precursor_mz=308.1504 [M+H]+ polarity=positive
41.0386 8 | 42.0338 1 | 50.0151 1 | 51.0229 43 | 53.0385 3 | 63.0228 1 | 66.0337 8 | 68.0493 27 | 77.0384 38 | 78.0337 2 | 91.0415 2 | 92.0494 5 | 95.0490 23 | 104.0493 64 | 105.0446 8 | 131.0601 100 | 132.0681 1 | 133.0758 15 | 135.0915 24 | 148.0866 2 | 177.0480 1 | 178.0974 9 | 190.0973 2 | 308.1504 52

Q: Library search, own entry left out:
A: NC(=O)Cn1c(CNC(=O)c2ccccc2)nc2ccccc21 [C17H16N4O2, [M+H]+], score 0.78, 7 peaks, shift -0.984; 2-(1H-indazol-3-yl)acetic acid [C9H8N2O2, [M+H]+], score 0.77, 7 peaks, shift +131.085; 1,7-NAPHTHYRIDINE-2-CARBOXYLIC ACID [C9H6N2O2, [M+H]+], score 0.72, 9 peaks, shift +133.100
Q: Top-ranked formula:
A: C17H17N5O
Q: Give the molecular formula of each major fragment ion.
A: 135.0915 C8H11N2+; 133.0758 C8H9N2+; 131.0601 C8H7N2+; 104.0493 C7H6N+; 77.0384 C6H5+
Q: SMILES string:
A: n1c(C(=O)NCc2nc3ccccc3[nH]2)cc(C)nc1C1CC1
Q: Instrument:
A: Orbitrap ID-X, MSn scans merged into one pseudo-MS2
Q: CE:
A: stepped or merged NCE 20/40/45/60
